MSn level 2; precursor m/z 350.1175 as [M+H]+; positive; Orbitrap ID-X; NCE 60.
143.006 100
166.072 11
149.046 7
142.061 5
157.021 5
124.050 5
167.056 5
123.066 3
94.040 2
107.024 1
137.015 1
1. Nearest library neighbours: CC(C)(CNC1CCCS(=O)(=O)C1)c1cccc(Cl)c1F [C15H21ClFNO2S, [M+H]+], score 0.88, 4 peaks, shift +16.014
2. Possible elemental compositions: C24H15NO2 (-0.2 ppm), C16H17ClFN5O (-1.0 ppm), C10H18F3N3O7 (+1.5 ppm), C14H21FNO6P (+3.4 ppm), C10H21F2N3O6S (-4.8 ppm); 44 CHNOPSFCl formulas within 5 ppm
3. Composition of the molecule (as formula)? C16H17ClFN5O
4. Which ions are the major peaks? 166.072 C6H8N5O+, 149.046 C6H5N4O+, 143.006 C7H5ClF+
5. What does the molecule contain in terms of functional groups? benzene ring; pyrazole; pyrimidine; aryl fluoride; aryl chloride
6. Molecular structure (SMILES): c1(C(Nc2nc3c(cnn3C)c(=O)[nH]2)C(C)C)ccc(Cl)cc1F
